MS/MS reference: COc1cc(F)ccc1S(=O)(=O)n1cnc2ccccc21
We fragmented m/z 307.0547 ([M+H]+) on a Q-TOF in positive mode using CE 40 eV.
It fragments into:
| m/z | rel. int. | ion |
|---|---|---|
| 74.015 | 3 | C6H2+ |
| 75.023 | 7 | C6H3+ |
| 77.039 | 24 | C6H5+ |
| 85.045 | 2 | C5H6F+ |
| 93.034 | 6 | C6H5O+ |
| 95.029 | 100 | C6H4F+ |
| 97.045 | 37 | C6H6F+ |
| 110.016 | 11 | C6H3FO+ |
| 113.040 | 22 | C6H6FO+ |
| 123.035 | 3 |  |
| 141.035 | 29 |  |
| 189.002 | 10 | C7H6FO3S+ |
CCS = 160.9
